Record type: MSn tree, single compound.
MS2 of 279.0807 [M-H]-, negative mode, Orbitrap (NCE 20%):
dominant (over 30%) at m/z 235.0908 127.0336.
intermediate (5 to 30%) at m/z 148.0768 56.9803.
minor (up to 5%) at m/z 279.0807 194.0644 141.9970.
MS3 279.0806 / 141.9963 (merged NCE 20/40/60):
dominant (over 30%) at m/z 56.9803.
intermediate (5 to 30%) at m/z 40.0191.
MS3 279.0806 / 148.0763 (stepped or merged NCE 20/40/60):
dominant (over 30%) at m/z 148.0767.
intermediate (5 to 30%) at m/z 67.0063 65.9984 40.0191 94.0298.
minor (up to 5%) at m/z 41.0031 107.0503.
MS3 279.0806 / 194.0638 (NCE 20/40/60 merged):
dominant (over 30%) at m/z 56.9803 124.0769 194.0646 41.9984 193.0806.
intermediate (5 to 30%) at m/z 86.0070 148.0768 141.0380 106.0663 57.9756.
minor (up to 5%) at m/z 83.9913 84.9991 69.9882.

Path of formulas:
C13H15N2O3S-, minus C8H11NO gives C5H4NO2S-
C13H15N2O3S-, minus C3H3NO2 gives C10H12NOS-
1. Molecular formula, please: C13H16N2O3S
2. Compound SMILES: O=C(O)c1csc(CCNC(=O)C2CC=CCC2)n1
